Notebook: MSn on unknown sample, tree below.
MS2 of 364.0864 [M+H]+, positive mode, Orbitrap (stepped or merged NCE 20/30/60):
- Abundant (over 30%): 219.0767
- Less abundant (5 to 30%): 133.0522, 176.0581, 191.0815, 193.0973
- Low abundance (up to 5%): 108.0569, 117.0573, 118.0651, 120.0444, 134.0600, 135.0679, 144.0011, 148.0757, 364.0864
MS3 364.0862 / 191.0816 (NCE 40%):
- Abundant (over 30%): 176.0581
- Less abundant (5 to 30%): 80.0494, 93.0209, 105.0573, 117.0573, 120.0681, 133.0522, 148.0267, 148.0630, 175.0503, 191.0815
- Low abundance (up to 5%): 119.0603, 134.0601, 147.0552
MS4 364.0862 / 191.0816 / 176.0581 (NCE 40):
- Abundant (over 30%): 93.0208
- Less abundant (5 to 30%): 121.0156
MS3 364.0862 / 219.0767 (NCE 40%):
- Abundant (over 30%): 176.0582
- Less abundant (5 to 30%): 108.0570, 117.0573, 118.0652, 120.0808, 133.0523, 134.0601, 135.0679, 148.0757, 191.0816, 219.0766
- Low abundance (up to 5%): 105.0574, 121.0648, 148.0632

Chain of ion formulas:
C17H16ClFN3O3+, minus C7H5ClFNO gives C10H11N2O2+, minus CH3 gives C9H8N2O2+
C17H16ClFN3O3+, minus C6H5ClFN gives C11H11N2O3+
formula	C17H15ClFN3O3
smiles	COc1ccc(C(=O)Nc2cccc(F)c2Cl)cc1N1CCNC1=O
